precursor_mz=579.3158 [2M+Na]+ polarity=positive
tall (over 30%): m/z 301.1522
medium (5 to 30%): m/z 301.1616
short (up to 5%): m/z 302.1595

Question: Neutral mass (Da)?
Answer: 278.1630
Question: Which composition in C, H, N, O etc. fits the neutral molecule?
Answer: C15H22N2O3
Question: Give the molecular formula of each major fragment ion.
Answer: 301.1522 C15H22N2NaO3+
Question: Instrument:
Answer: Bruker timsTOF Pro 2
Question: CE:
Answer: 20 eV
Question: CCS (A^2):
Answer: 242.4
